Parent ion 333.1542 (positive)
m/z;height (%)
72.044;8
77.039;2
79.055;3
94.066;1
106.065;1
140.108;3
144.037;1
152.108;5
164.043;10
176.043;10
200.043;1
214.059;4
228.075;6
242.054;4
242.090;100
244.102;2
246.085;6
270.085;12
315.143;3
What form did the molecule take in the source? [M+H]+
Neutral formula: C14H19F3N4O2
Which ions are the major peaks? 270.085 C12H11F3N3O+, 242.090 C11H11F3N3+, 176.043 C6H5F3N3+, 164.043 C5H5F3N3+, 72.044 C3H6NO+
What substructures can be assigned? amide, alcohol, piperidine, trifluoromethyl
Please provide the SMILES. FC(F)(F)c1ccc(N2CCCC(O)(CC(=O)N(C)C)C2)nn1
Name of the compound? 2-{3-hydroxy-1-[6-(trifluoromethyl)pyridazin-3-yl]piperidin-3-yl}-N,N-dimethylacetamide
Which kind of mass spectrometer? Bruker timsTOF Pro 2
Which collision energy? 40 eV
Collision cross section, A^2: 171.1
